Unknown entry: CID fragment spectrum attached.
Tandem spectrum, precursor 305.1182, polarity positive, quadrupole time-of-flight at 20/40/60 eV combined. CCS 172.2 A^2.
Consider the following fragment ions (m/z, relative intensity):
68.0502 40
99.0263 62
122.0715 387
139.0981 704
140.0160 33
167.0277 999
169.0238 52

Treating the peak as [M+H]+ leaves a neutral of 305.1182 - 1.0073 = 304.1109 Da.
Elemental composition C13H16N6OS (+1.0 ppm, RDBE 9), picked from 48 formulas within 10 ppm.
Major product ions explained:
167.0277 C7H7N2OS+, loss of C6H10N4
139.0981 C6H11N4+, loss of C7H6N2OS
122.0715 C6H8N3+, loss of C7H9N3OS
Spectrum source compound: O=C(NCc1nc(C2CC2)n[nH]1)Nc1nc2c(s1)CCC2, C13H16N6OS.
